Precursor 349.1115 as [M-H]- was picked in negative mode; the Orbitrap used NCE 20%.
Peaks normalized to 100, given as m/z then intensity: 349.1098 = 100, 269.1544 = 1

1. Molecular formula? C18H22O5S
2. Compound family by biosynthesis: Terpenoids > Steroids
3. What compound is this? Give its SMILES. c1c(OS(=O)(=O)O)ccc2c1CCC1C2CCC2(C)C(=O)CCC12
4. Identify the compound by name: Estrone sulfate
5. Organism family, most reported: Hominidae
